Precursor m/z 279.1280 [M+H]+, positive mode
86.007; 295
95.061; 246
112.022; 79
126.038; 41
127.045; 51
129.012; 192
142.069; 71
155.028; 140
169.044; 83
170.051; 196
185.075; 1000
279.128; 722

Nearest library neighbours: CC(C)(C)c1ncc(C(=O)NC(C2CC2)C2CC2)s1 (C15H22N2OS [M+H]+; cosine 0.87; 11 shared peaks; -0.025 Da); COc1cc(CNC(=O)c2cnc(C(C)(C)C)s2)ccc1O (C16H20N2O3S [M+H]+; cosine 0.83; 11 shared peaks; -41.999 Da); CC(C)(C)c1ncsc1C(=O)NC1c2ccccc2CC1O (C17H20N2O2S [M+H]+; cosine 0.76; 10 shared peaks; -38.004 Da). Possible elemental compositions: C14H24Cl2O (+1.1 ppm), C13H18N4OS (+2.1 ppm), C14H19N2O2P (+8.3 ppm); 21 CHNOPSFCl formulas within 10 ppm. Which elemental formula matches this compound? C13H18N4OS. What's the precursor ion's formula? C13H19N4OS+. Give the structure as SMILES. c1(C(C)(C)C)ncc(C(=O)NC(C)c2cn[nH]c2)s1. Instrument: Bruker timsTOF Pro 2. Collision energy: stepped 20/40/60 eV. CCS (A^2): 173.8.
